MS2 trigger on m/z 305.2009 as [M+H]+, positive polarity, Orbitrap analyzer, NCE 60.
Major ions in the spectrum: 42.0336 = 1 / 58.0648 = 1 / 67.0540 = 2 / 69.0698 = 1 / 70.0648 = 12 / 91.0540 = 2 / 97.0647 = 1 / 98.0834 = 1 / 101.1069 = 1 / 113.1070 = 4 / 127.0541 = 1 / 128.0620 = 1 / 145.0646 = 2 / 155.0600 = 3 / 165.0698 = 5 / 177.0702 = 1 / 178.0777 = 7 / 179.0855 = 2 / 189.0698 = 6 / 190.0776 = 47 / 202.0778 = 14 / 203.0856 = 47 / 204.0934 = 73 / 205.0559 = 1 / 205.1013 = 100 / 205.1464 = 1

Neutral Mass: 304.1939
Precursor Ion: C21H25N2+
Formula: C21H24N2
Rdbe: 11
Groups: tertiary amine, benzene ring, piperazine
Smiles: CN1CCN(CC2c3ccccc3C=Cc3ccccc32)CC1
